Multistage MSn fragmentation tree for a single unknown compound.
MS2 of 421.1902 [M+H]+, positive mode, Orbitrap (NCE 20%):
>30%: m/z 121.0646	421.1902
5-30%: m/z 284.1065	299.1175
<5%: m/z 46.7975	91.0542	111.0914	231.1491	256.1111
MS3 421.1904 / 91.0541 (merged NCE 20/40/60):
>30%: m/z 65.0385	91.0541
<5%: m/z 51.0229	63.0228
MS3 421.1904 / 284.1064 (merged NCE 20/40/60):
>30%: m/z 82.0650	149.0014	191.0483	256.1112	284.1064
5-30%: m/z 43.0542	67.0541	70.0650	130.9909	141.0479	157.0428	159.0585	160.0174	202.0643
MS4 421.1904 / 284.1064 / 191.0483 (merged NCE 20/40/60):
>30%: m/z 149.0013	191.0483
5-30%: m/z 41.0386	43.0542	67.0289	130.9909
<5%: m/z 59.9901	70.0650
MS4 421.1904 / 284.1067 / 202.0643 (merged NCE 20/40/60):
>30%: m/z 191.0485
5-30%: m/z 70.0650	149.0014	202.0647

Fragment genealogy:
C20H29N4O4S+, minus C13H22N4O4S gives C7H7+
C20H29N4O4S+, minus C8H11NO gives C12H18N3O3S+, minus C6H7N gives C6H11N2O3S+
1. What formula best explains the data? C20H28N4O4S
2. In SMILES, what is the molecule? COc1ccccc1CNC(=O)C1CCN(S(=O)(=O)c2cn(C(C)C)cn2)CC1
3. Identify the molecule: N-[(2-METHOXYPHENYL)METHYL]-1-{[1-(PROPAN-2-YL)-1H-IMIDAZOL-4-YL]SULFONYL}PIPERIDINE-4-CARBOXAMIDE
